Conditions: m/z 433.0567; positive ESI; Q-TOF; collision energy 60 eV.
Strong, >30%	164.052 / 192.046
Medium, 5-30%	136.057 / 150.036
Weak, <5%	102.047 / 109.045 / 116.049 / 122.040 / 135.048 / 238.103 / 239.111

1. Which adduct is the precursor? [M+H]+
2. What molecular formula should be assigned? C20H18BrFN2O3
3. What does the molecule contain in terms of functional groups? amide; lactam; benzene ring; morpholine; aryl fluoride; aryl bromide
4. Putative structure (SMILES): O=C1CCc2cc(C(=O)N3CCOC(c4ccccc4Br)C3)c(F)cc2N1
